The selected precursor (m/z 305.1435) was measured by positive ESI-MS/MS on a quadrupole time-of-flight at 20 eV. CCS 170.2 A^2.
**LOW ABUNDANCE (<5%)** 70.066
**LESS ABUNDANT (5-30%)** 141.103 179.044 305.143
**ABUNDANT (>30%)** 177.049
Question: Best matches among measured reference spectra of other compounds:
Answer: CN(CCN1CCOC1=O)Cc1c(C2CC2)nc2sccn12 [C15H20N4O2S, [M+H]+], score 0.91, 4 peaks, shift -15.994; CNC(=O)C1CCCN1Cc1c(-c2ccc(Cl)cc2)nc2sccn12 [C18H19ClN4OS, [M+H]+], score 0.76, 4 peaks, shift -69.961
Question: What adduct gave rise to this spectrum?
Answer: [M+H]+
Question: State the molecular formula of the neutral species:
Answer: C15H20N4OS
Question: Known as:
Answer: 1-({6-cyclopropylimidazo[2,1-b][1,3]thiazol-5-yl}methyl)-N-methylpyrrolidine-2-carboxamide
Question: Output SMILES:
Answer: CNC(=O)C1CCCN1Cc1c(C2CC2)nc2sccn12
